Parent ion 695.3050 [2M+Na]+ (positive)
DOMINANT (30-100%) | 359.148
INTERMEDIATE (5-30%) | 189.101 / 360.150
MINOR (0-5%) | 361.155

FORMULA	C19H20N4O2
FRAGMENTS	359.148 C19H20N4NaO2+
SMILES	COCCN(Cc1ccccn1)C(=O)c1cc(-c2ccccc2)[nH]n1
INSTRUMENT	Bruker timsTOF Pro 2
COLLISION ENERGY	60 eV
CCS	252.9
